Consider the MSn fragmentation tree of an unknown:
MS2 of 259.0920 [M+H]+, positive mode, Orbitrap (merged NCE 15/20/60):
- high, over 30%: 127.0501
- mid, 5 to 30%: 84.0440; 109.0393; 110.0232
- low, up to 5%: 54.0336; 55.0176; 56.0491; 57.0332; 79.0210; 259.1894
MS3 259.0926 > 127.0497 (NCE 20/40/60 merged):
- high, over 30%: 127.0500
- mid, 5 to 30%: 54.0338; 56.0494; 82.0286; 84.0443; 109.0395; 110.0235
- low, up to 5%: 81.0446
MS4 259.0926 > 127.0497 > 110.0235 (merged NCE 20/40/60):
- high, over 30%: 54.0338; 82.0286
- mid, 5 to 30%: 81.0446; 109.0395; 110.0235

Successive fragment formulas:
C10H15N2O6+ -(C5H8O4)-> C5H7N2O2+ -(H3N)-> C5H4NO2+
Which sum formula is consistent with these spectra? C10H14N2O6. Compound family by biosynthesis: Carbohydrates > Nucleosides > Pyrimidine nucleos(t)ides. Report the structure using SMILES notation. Cc1cn(C2OC(CO)C(O)C2O)c(=O)[nH]c1=O. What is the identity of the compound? 5-Methyluridine. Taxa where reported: Ctenodiscus crispatus.
